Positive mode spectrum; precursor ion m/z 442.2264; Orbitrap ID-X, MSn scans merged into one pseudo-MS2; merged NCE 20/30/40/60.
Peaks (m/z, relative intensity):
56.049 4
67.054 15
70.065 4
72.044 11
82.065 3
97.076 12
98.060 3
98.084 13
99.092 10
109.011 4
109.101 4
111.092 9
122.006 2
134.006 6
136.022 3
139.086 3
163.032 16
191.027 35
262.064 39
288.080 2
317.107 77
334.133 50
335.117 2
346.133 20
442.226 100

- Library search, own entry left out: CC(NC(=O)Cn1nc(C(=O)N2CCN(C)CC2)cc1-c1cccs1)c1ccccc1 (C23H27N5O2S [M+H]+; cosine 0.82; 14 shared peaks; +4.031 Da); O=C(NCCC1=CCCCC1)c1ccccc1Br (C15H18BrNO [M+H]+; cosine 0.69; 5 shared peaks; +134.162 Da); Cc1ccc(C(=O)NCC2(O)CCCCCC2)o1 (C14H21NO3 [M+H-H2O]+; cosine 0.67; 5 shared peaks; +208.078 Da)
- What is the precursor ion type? [M+H]+
- Formula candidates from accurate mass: C23H31N5O2S (-1.6 ppm), C31H27N3 (-3.1 ppm), C17H36ClN5O4S (+3.3 ppm); 53 CHNOPSFCl formulas within 5 ppm
- Deduce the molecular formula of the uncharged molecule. C23H31N5O2S
- Functional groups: amide, tertiary amine, piperazine, thiophene, pyrazole
- SMILES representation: C1CCC=C(CCNC(=O)Cn2nc(C(=O)N3CCN(C)CC3)cc2-c2cccs2)C1
